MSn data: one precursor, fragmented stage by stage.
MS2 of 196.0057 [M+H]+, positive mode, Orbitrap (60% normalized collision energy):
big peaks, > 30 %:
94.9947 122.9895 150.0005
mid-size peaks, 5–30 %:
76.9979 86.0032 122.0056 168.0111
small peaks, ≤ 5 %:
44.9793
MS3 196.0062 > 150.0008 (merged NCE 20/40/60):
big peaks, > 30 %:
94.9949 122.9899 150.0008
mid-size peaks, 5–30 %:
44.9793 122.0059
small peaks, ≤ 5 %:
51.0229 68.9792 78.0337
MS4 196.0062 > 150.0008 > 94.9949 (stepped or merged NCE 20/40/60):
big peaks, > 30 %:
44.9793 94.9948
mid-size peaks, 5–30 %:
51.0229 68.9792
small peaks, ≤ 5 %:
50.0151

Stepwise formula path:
C8H6NO3S+ -(CH2O2)-> C7H4NOS+ -(C2HNO)-> C5H3S+
formula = C8H5NO3S
smiles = O=C(O)c1cc2ccsc2c(=O)[nH]1
